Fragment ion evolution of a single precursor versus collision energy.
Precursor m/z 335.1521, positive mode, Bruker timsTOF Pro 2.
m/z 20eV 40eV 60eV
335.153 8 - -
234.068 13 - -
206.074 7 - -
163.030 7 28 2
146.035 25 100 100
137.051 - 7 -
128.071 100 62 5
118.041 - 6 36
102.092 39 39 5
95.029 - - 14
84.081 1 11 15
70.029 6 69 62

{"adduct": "[M+H]+", "fragments": "234.068 C11H9FN3O2+, 163.030 C8H4FN2O+, 128.071 C6H10NO2+, 102.092 C5H12NO+, 95.029 C6H4F+, 84.081 C5H10N+, 70.029 C3H4NO+", "formula": "C16H19FN4O3", "smiles": "CC1CN(C(=O)NC(C)c2nc(-c3cccc(F)c3)no2)CCO1"}
